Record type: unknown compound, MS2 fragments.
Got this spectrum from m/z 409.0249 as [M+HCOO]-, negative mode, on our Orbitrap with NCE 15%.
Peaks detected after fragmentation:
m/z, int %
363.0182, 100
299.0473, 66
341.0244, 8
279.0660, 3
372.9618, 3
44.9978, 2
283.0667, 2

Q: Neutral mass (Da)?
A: 364.0279
Q: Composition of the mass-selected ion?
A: C13H21Cl4N2O4-
Q: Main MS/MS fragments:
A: 363.0182 C12H19Cl4N2O2-, 299.0473 C11H18Cl3N2O-, 279.0660 C11H17Cl2N2O2-
Q: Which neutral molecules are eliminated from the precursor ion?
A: CH2O2 (formic acid from the adduct) to 363.0182
Q: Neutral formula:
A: C12H20Cl4N2O2
Q: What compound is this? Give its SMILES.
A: O=C(NCCCCCCCCNC(=O)C(Cl)Cl)C(Cl)Cl
